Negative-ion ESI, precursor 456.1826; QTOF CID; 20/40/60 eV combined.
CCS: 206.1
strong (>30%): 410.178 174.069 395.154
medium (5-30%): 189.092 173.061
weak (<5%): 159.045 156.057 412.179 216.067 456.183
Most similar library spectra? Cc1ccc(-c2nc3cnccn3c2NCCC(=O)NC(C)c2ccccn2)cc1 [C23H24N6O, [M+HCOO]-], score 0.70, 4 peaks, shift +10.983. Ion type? [M+HCOO]-. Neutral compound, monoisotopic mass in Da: 411.1846. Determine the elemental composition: C24H26FNO4. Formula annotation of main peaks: 410.178 C24H25FNO4-, 189.092 C12H13O2-, 174.069 C11H10O2-. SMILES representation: COc1ccc2c(c1)C1(CCO2)CC1C(=O)NC1(c2cccc(F)c2)CCOCC1.
